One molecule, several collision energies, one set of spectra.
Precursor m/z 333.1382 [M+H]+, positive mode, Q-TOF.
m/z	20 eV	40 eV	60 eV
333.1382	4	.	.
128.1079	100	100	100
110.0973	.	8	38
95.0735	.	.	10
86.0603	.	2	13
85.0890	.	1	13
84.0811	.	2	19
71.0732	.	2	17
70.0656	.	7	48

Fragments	128.1079 C7H14NO+, 110.0973 C7H12N+, 95.0735 C6H9N+, 86.0603 C4H8NO+, 85.0890 C5H11N+, 84.0811 C5H10N+, 71.0732 C4H9N+, 70.0656 C4H8N+
Formula	C16H20N4O2S
Smiles	CC1CN(Cc2nnc(C(=O)Nc3ccccc3)s2)CC(C)O1
